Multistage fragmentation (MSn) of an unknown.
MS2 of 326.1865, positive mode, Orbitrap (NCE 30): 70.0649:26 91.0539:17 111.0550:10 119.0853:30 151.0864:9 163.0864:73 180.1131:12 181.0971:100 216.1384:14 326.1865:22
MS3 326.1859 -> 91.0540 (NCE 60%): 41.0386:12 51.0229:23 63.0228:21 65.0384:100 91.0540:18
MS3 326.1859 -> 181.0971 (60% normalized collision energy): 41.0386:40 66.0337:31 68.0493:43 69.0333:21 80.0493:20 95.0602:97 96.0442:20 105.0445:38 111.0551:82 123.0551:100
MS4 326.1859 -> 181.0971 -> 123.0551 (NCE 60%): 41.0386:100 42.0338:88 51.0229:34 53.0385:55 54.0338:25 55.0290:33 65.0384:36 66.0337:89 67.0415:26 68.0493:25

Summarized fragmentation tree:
C19H24N3O2+ -(C12H17N3O2)-> C7H7+
How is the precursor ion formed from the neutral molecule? [M+H]+. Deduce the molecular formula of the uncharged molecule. C19H23N3O2. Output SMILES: CCC(C(=O)N1CC(Cn2nc(C)ccc2=O)C1)c1ccccc1.
